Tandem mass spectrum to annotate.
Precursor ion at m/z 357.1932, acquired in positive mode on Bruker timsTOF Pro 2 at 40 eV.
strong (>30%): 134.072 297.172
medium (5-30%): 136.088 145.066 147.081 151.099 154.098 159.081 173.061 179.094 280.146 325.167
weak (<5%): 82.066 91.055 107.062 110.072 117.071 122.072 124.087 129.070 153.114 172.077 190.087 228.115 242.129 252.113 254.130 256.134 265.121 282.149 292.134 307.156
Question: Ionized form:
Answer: [M+H]+
Question: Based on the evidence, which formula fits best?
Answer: C19H24N4O3
Question: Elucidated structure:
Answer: c12nc(COC)nn1CC(NC(=O)C1CCc3ccc(OC)cc31)CC2
